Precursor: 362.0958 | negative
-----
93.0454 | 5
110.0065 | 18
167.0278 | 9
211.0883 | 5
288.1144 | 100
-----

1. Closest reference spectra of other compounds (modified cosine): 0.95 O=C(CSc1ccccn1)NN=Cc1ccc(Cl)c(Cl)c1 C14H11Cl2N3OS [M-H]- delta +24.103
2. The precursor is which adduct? [M-H]-
3. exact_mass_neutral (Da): 363.1041
4. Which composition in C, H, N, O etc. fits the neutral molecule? C20H17N3O2S
5. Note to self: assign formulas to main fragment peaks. 167.0278 C7H7N2OS-, 110.0065 C5H4NS-
6. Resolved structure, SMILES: O=C(CSc1ccccn1)NN=Cc1cccc(Oc2ccccc2)c1
7. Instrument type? Orbitrap ID-X
8. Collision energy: NCE 30
